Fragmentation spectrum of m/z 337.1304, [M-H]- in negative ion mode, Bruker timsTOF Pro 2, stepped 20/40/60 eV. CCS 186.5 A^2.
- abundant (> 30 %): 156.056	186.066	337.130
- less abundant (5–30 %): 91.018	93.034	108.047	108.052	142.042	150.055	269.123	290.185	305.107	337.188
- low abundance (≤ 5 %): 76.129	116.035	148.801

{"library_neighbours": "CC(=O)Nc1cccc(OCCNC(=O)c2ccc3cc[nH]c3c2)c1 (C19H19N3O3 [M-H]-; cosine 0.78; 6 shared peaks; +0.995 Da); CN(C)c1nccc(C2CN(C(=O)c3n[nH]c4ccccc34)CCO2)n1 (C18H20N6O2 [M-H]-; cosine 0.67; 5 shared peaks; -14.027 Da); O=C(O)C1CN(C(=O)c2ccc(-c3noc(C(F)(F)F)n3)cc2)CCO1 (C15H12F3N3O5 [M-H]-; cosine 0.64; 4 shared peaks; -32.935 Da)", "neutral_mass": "338.1379", "formula": "C18H18N4O3", "rdbe": "12", "smiles": "c1c(C(=O)NCCOc2cccc(NC(C)=O)c2)ccc2[nH]cnc12", "name": "N-[2-(3-acetamidophenoxy)ethyl]-1H-1,3-benzodiazole-5-carboxamide"}
